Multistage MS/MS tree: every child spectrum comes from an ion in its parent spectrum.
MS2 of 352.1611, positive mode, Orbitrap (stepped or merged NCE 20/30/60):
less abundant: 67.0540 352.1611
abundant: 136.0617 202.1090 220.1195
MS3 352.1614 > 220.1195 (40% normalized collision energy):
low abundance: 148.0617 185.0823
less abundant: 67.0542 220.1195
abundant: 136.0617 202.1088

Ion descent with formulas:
C15H22N5O5+ -(C5H8O4)-> C10H14N5O+
- Anyone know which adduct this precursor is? [M+H]+
- State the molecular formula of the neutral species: C15H21N5O5
- What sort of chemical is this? Purine nucleosides
- Write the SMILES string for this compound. OCC1OC(n2cnc3c(NC4CCCC4O)ncnc32)C(O)C1O
- Exam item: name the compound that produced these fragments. N-2-Hydroxycyclopentyladenosine
